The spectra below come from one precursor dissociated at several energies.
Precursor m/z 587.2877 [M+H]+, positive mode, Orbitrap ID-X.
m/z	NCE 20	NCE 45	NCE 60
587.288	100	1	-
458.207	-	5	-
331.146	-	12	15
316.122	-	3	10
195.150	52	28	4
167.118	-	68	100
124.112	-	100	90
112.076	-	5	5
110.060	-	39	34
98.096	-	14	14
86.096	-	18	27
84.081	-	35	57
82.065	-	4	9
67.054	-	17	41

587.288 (C33H39N4O6+) is most intense at low collision energy but is overtaken by 167.118 (C9H15N2O+) at high collision energy.
Fragments	331.146 C21H19N2O2+; 195.150 C11H19N2O+; 167.118 C9H15N2O+; 124.112 C8H14N+; 110.060 C6H8NO+; 98.096 C6H12N+; 86.096 C5H12N+; 84.081 C5H10N+
Formula	C33H38N4O6
Class	Alkaloids and derivatives / Camptothecins
Np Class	Alkaloids / Tryptophan alkaloids / Pyrroloquinoline alkaloids
Smiles	CCc1c2c(nc3ccc(OC(=O)N4CCC(N5CCCCC5)CC4)cc13)-c1cc3c(c(=O)n1C2)COC(=O)C3(O)CC
Name	irinotecan
Reported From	Taiwanofungus camphoratus, Glycyrrhiza glabra
